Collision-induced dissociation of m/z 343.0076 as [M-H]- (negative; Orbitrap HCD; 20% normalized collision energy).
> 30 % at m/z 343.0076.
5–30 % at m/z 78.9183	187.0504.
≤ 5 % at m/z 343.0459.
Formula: C16H13BrN2O2
Smiles: CN1C(=O)Cc2cc(NC(=O)c3cccc(Br)c3)ccc21
